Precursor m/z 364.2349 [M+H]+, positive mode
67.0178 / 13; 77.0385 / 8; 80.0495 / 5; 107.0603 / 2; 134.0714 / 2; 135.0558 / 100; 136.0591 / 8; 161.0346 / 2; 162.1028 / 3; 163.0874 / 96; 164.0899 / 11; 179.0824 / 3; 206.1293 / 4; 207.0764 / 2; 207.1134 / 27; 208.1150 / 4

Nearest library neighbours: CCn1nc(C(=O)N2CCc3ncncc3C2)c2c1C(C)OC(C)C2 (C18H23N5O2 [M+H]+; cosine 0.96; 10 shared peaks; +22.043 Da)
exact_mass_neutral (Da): 363.2270
Formula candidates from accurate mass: C18H29N5O3 (+1.6 ppm), C18H29F4N3 (-5.9 ppm), C18H32ClF2N3 (+6.4 ppm), C15H33N5O3S (-7.7 ppm); 19 CHNOPSFCl formulas within 10 ppm
Give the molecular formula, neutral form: C18H29N5O3
Proposed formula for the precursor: C18H30N5O3+
Fragment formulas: 207.1134 C11H15N2O2+; 206.1293 C11H16N3O+; 163.0874 C9H11N2O+; 162.1028 C9H12N3+; 135.0558 C7H7N2O+; 80.0495 C5H6N+; 67.0178 C4H3O+
Structure, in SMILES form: CCn1nc(C(=O)N2CCN(CC(=O)NC)CC2)c2c1C(C)OC(C)C2
Which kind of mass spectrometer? Bruker timsTOF Pro 2
Energy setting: 60 eV
Collision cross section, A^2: 197.0
